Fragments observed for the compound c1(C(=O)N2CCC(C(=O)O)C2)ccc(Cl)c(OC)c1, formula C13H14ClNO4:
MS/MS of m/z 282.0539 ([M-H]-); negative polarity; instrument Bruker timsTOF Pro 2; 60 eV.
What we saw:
{"MZ": [193.009, 182.000, 142.042, 141.012, 125.988], "intensity": [11, 19, 11, 13, 100], "ann": ["C10H6ClO2-", "", "C7H9ClN-", "C7H6ClO-", "C6H3ClO-"]}
